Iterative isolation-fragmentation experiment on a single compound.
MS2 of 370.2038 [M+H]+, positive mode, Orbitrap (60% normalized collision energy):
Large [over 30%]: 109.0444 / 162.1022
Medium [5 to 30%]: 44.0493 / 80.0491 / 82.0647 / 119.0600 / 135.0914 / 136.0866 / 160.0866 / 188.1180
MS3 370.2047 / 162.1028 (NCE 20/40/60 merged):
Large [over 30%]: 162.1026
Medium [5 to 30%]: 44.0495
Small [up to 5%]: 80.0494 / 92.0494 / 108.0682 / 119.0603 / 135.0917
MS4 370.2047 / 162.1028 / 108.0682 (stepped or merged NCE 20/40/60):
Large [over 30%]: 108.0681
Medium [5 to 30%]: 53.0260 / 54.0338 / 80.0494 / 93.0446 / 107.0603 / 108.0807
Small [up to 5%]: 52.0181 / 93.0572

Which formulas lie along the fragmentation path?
C20H25FN5O+, minus C11H13FN2O gives C9H12N3+, minus C3H4N gives C6H8N2+
formula	C20H24FN5O
smiles	O=C(CN1CCN(c2ccc(C3CC3)nn2)CC1)NCc1ccc(F)cc1
